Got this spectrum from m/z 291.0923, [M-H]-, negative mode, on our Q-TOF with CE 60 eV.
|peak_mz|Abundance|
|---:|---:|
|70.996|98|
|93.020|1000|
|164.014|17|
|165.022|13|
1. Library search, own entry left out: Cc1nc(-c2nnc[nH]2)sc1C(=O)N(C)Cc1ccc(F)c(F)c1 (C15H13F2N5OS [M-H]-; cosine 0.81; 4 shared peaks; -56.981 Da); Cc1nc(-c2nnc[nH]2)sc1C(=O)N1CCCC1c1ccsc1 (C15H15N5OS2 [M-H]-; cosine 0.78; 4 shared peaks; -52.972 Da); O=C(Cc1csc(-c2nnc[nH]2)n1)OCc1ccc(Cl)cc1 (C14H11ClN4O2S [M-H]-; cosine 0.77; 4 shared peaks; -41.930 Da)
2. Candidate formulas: C13H16N4O2S (+0.6 ppm), C21H12N2 (-1.6 ppm), C12H18ClFN2O3 (+2.0 ppm), C9H16N4O7 (-8.0 ppm), C6H16F3N6O2P (-9.8 ppm); 41 CHNOPSFCl formulas within 10 ppm
3. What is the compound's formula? C13H16N4O2S
4. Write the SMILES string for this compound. O=C(Cc1csc(-c2nnc[nH]2)n1)OC1CCCCC1
